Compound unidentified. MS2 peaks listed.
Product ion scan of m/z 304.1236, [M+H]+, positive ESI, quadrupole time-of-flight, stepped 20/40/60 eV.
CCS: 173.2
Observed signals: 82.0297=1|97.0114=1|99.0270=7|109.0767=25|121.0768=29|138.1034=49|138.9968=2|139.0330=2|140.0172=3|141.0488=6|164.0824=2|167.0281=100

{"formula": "C14H17N5OS", "smiles": "c1nc(CCNC(=O)Nc2nc3c(s2)CCC3)ncc1C"}
